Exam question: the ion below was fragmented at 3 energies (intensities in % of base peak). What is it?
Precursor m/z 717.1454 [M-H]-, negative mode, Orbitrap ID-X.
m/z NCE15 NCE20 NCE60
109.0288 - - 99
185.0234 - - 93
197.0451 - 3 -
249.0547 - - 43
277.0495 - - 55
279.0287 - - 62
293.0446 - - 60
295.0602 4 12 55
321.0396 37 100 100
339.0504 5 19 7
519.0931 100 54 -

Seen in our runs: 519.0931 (C27H19O11-) tops the low-energy scan, 321.0396 (C18H9O6-) tops the high-energy scan.
{"formula": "C36H30O16", "class": "2-arylbenzofuran flavonoids", "name": "Salvianolic acid B", "smiles": "O=C(C=Cc1ccc(O)c2c1C(C(=O)OC(Cc1ccc(O)c(O)c1)C(=O)O)C(c1ccc(O)c(O)c1)O2)OC(Cc1ccc(O)c(O)c1)C(=O)O", "main_family": "Lamiaceae"}
